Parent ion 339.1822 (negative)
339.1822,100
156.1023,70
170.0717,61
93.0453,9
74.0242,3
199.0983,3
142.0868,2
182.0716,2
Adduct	[M-H]-
Neutral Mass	340.1899
Formula	C19H24N4O2
Precursor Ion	C19H23N4O2-
Smiles	O=C(COC1CCCCC1)N1CCc2[nH]cnc2C1c1cccnc1
Instrument	Orbitrap ID-X
Collision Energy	NCE 20%
